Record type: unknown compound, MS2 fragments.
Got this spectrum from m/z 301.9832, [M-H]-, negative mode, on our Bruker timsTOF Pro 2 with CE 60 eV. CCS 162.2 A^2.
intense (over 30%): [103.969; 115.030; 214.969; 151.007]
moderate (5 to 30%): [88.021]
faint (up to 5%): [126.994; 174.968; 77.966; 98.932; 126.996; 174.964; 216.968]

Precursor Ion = C10H9ClN3O2S2-
Formula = C10H10ClN3O2S2
Rdbe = 7
Groups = sulfonamide; benzene ring; aryl chloride
Smiles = O=S(=O)(Nc1nnc(CC)s1)c1ccccc1Cl
